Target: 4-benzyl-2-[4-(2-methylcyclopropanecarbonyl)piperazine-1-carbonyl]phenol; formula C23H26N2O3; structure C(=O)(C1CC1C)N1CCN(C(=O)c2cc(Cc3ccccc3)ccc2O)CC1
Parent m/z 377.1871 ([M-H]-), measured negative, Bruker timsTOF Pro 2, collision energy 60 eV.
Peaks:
98.062:160[C5H8NO-] 99.046:74 105.035:87[C7H5O-] 182.074:124[C13H10O-] 183.082:999[C13H11O-] 208.077:136[C14H10NO-] 225.093:100[C15H13O2-] 252.103:122[C16H14NO2-]
